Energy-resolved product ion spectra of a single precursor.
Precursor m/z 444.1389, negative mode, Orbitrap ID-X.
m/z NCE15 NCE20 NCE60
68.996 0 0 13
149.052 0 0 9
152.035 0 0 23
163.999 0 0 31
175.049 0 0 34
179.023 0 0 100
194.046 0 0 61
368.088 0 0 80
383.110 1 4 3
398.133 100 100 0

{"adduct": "[M+HCOO]-", "fragments": "398.133 C18H19F3N3O4-, 194.046 C9H8NO4-, 175.049 C7H6F3N2-, 68.996 CF3-", "formula": "C18H20F3N3O4", "smiles": "COc1cc(NC(=O)Cn2nc(C(F)(F)F)c3c2CCC3)cc(OC)c1OC"}
